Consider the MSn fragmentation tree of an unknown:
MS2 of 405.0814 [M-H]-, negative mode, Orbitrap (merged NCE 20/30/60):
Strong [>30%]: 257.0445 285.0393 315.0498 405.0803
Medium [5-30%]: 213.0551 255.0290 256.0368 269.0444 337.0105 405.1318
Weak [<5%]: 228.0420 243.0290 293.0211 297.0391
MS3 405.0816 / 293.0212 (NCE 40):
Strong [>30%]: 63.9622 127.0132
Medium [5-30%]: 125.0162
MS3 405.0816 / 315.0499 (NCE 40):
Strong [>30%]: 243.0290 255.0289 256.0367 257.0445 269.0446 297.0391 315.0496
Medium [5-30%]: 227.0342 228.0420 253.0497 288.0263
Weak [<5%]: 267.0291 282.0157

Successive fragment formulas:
C19H17O10-, minus C3H6O3 gives C16H11O7-
Predicted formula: C19H18O10. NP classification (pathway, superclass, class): Shikimates and Phenylpropanoids; Xanthones. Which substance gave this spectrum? Lancerin. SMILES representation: O=c1c2cc(O)ccc2oc2c(C3OC(CO)C(O)C(O)C3O)c(O)cc(O)c12.
